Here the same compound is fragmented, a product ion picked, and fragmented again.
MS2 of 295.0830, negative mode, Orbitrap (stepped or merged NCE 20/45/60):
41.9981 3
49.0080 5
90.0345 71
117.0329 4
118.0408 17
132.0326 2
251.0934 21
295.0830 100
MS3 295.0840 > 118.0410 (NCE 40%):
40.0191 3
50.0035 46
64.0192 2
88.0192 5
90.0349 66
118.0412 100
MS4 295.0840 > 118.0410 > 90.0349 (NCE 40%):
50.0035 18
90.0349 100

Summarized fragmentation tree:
C15H11N4O3- -(C9H7NO3)-> C6H4N3- -(N2)-> C6H4N-
{"adduct": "[M-H]-", "formula": "C15H12N4O3", "smiles": "O=C(O)c1cccc(CNC(=O)c2ccc3n[nH]nc3c2)c1"}
